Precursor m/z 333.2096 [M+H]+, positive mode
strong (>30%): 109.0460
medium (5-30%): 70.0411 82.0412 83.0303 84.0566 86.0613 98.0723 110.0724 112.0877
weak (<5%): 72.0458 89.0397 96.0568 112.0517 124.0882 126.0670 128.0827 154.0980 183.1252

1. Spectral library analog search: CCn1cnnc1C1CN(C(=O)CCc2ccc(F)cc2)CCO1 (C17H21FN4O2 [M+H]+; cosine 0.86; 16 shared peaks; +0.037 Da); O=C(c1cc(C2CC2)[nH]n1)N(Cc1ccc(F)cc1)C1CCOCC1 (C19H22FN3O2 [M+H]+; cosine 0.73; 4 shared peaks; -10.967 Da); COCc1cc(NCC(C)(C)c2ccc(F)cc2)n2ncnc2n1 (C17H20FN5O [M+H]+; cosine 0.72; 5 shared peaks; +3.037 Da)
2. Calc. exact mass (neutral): 332.2012
3. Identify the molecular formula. C18H25FN4O
4. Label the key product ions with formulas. 109.0460 C7H6F+; 98.0723 C4H8N3+; 84.0566 C3H6N3+
5. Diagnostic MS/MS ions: 109.0460 = fluorobenzyl
6. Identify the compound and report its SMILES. CCn1cnnc1C1CN(C(C)CCc2cccc(F)c2)CCO1
7. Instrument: Bruker timsTOF Pro 2
8. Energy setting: 60 eV
9. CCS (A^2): 176.2
